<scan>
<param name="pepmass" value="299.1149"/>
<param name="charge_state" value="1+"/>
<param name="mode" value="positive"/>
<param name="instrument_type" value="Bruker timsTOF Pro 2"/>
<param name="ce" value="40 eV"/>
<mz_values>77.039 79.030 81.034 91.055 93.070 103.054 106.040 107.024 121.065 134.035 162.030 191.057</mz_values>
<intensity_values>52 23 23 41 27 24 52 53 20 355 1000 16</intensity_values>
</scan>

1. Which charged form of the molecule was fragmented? [M+H]+
2. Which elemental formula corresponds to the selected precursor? C15H15N4O3+
3. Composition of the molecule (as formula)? C15H14N4O3
4. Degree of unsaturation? 11
5. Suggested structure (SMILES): O=C(c1cnc2[nH]c(=O)[nH]c2c1)N1CC(Cc2ccoc2)C1
